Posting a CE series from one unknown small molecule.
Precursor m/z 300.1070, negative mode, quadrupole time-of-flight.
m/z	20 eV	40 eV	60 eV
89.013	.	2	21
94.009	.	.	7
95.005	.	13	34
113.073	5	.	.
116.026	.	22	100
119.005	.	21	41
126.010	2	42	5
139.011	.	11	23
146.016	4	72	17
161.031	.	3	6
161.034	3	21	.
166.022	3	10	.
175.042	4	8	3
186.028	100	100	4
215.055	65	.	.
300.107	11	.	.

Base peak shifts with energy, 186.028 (C7H3F3N3-) first, then 116.026 (C6H2N3-) at the top of the ramp.
Q: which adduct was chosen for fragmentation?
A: [M-H]-
Q: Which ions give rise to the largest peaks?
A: 215.055 C8H6F3N4-, 186.028 C7H3F3N3-, 166.022 C7H2F2N3-, 146.016 C7HFN3-, 116.026 C6H2N3-
Q: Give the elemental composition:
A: C12H14F3N5O
Q: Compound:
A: 3-(propan-2-yl)-1-{[6-(trifluoromethyl)-[1,2,4]triazolo[4,3-a]pyridin-3-yl]methyl}urea
Q: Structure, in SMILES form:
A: CC(C)NC(=O)NCc1nnc2ccc(C(F)(F)F)cn12
